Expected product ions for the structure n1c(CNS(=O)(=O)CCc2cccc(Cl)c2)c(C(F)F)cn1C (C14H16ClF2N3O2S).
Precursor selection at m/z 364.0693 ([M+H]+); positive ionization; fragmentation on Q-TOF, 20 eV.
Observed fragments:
[
122.0721 : 0.21
139.0317 : 0.26
145.0580 : 1.00
208.1000 : 0.03
243.0696 : 0.04
260.0962 : 0.10
280.1025 : 0.03
324.0575 : 0.44
344.0638 : 0.16
364.0703 : 0.07
]
CCS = 175.0
